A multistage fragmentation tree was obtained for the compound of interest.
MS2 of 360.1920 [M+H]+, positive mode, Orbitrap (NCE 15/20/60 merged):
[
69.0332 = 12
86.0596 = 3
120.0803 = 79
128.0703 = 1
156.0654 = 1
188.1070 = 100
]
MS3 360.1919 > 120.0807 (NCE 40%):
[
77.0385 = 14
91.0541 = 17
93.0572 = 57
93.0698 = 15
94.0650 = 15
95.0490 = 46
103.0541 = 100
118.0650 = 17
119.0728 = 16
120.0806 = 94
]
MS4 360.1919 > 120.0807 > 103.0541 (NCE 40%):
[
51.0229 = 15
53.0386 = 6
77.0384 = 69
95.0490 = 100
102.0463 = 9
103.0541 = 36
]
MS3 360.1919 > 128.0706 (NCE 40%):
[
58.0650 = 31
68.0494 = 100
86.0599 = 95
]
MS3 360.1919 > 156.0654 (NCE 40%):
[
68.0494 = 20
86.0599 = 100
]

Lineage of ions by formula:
C19H26N3O4+ -(C11H16N2O4)-> C8H10N+ -(H3N)-> C8H7+
C19H26N3O4+ -(C13H16N2O2)-> C6H10NO2+
C19H26N3O4+ -(C12H16N2O)-> C7H10NO3+
- MolecularFormula: C19H25N3O4
- SMILES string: CC(=O)N1CC(O)CC1C(=O)NC(C)c1ccc(NC(=O)C2CC2)cc1
